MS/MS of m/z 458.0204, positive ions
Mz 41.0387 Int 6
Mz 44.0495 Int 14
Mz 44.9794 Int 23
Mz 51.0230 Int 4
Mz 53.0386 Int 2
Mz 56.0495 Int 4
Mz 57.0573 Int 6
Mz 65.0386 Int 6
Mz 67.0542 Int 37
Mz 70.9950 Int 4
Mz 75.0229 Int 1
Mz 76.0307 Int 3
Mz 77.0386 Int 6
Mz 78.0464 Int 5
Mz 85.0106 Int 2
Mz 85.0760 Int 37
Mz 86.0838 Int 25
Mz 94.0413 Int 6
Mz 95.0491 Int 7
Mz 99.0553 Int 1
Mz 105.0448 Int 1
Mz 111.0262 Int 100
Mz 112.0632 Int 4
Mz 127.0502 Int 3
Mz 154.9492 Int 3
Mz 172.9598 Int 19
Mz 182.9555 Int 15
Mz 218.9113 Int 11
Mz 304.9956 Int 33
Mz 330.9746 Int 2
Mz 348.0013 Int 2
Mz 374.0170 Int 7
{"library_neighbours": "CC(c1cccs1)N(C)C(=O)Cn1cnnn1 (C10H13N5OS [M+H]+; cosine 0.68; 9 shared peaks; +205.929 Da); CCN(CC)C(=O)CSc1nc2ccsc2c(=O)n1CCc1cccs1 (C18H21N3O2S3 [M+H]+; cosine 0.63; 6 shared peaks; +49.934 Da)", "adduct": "[M+H]+", "formula": "C17H20BrN3O3S2", "fragments": "304.9956 C10H14BrN2O2S+; 111.0262 C6H7S+; 86.0838 C4H10N2+; 85.0760 C4H9N2+; 44.0495 C2H6N+", "diagnostic_ions": "77.0386 = phenyl", "groups": "sulfonamide, urea, benzene ring, piperazine, thiophene, aryl bromide", "smiles": "CC(NC(=O)N1CCN(S(=O)(=O)c2cccc(Br)c2)CC1)c1cccs1", "instrument": "Orbitrap ID-X, MSn scans merged into one pseudo-MS2", "collision_energy": "merged NCE 15/20/40/60"}
